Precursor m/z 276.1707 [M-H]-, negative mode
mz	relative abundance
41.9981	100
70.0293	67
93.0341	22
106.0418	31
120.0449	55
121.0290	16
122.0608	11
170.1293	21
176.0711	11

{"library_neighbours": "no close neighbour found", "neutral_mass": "277.1790", "formula": "C15H23N3O2", "fragments": "120.0449 C7H6NO-, 70.0293 C3H4NO-, 41.9981 CNO-", "smiles": "CC(C(=O)NCc1cccc(O)c1)N1CCN(C)CC1", "instrument": "Orbitrap ID-X", "collision_energy": "60% (normalized)"}
